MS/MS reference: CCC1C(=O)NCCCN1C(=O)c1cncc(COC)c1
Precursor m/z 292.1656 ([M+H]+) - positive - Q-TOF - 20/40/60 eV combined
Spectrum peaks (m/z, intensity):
> 30 % | 150.0557 [C8H8NO2+] 207.1135 [C11H15N2O2+] 122.0607 [C7H8NO+] 292.1660 [C15H22N3O3+] 264.1712 [C14H22N3O2+]
5–30 % | 90.0340 [C6H4N+] 120.0448 [C7H6NO+] 232.1451 [C13H18N3O+] 92.0498 [C6H6N+]
≤ 5 % | 63.0232 [C5H3+] 193.0979 [C10H13N2O2+] 98.0968 [C6H12N+]
CCS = 169.9
